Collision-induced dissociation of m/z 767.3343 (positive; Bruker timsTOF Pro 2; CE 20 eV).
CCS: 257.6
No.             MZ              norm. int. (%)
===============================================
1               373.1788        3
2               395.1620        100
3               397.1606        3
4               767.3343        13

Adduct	[2M+Na]+
Neutral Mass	372.1719
Formula	C17H28N2O5S
Precursor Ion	C34H56N4NaO10S2+
